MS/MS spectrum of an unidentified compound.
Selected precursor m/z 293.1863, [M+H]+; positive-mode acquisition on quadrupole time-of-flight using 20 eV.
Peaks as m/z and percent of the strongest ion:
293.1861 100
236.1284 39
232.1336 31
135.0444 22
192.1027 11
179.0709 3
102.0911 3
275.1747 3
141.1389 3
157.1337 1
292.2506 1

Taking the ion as [M+H]+, the neutral mass is 293.1863 - 1.0073 = 292.1790 Da.
At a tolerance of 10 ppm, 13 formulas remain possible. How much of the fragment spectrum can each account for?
C16H24N2O3 +1.1 ppm, 99%
C9H24N8OS -1.2 ppm, 97%
C11H25ClN6O +4.1 ppm, 96%
C10H25N6O2P +4.7 ppm, 77%
C16H24N2O3 (+1.1 ppm, RDBE 6) gives the best fit to the product ions.
Main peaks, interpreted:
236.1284 C13H18NO3+, loss of C3H7N
232.1336 C14H18NO2+, loss of C2H7NO
192.1027 C11H14NO2+, loss of C5H11NO
135.0444 C8H7O2+, loss of C8H18N2O; methylenedioxybenzyl or methoxybenzoyl
Likely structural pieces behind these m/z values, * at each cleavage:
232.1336 *C(C)CN(CC(*)C)C(=O)c1cccc(OC)c1
135.0444 *C(=O)c1cccc(OC)c1
These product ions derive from COc1cccc(C(=O)N2CC(C)N(CCO)C(C)C2)c1, molecular formula C16H24N2O3.
